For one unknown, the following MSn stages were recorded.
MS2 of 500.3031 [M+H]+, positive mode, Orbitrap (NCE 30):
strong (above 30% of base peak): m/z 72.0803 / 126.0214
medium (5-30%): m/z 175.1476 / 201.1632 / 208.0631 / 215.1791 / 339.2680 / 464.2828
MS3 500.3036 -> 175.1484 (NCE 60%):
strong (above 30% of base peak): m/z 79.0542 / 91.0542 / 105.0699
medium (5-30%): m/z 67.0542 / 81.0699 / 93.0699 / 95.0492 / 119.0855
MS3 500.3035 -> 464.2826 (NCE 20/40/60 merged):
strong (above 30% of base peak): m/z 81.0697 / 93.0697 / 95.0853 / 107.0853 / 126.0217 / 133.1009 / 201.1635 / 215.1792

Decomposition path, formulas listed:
C26H46NO6S+ -(C13H27NO6S)-> C13H19+
C26H46NO6S+ -(H4O2)-> C26H42NO4S+
What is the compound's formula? C26H45NO6S. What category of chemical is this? Bile acids, alcohols and derivatives. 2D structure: CC(CCC(=O)NCCS(=O)(=O)O)C1CCC2C3C(O)CC4CC(O)CCC4(C)C3CCC12C. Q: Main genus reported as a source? Homo.
